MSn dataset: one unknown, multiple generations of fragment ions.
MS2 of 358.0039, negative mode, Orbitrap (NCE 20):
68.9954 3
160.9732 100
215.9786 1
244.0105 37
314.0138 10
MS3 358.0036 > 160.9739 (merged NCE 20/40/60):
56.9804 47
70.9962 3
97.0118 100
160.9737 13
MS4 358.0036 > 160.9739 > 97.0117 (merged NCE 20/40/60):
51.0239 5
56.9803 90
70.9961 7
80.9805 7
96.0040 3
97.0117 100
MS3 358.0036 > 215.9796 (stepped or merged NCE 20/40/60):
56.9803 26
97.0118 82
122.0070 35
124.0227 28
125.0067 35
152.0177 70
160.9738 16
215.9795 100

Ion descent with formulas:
C11H11F3NO5S2- -(C6H6F3NO3)-> C5H5O2S2- -(O2S)-> C5H5S-
C11H11F3NO5S2- -(C4H5F3O2)-> C7H6NO3S2-
1. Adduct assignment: [M-H]-
2. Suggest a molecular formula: C11H12F3NO5S2
3. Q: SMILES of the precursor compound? Cc1csc(C(=O)O)c1S(=O)(=O)N1CCC(O)(C(F)(F)F)C1
